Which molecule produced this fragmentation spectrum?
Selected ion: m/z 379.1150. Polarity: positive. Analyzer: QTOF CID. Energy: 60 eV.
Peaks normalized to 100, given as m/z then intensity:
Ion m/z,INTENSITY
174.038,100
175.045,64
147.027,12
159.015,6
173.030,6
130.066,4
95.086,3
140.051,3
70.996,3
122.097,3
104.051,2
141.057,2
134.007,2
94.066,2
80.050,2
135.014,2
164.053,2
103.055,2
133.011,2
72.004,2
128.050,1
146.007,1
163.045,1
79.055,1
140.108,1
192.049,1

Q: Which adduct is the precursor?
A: [M+H]+
Q: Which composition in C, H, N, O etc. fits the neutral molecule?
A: C18H22N2O3S2
Q: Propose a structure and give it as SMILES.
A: Cc1csc(-c2cccc(S(=O)(=O)N3CC4CCCC(C3)C4O)c2)n1
Q: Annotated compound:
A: 3-[3-(4-methyl-1,3-thiazol-2-yl)benzenesulfonyl]-3-azabicyclo[3.3.1]nonan-9-ol
